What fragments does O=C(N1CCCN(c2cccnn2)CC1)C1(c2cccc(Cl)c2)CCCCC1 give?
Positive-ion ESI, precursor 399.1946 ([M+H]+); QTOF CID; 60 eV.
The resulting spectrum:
{"mass": [125.0158, 136.0876, 122.0719, 151.0314, 179.1297, 81.0706, 108.0564],
 "rel": [100, 8, 8, 8, 5, 5, 5],
 "ann": ["C7H6Cl+", "C7H10N3+", "C6H8N3+", "C9H8Cl+", "C9H15N4+", "C6H9+", "C5H6N3+"]}
Ion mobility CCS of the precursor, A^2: 186.0
